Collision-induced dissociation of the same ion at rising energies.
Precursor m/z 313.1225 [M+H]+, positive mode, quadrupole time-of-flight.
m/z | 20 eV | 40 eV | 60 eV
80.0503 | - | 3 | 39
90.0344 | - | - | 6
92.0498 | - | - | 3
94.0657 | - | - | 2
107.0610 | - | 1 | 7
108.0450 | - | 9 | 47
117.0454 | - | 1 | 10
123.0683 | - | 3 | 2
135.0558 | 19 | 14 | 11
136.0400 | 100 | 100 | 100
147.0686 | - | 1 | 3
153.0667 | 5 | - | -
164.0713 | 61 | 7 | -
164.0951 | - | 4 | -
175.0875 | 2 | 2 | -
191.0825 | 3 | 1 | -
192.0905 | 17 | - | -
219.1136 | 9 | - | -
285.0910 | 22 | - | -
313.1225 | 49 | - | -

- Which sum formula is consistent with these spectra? C14H20N2O4S
- Predicted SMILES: CCOc1nc(C)ccc1C(=O)NC1(C)CCS(=O)(=O)C1
- What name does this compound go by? 2-ethoxy-6-methyl-N-(3-methyl-1,1-dioxo-1lambda6-thiolan-3-yl)pyridine-3-carboxamide
